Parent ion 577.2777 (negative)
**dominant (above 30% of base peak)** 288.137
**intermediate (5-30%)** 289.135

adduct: [2M-H]-
neutral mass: 289.1426
formula: C15H19N3O3
fragments: 288.137 C15H18N3O3-
instrument: Bruker timsTOF Pro 2
collision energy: 20 eV
ccs: 247.0
